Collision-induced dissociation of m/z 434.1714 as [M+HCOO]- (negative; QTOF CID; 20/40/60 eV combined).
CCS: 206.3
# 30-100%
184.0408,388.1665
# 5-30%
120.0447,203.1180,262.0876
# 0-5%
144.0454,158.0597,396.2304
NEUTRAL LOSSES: CH2O2 (formic acid from the adduct) to 388.1665
FORMULA: C23H23N3O3
SMILES: O=C(Cn1ccc(=O)c2ccccc21)N1CCCN(C(=O)c2ccccc2)CC1
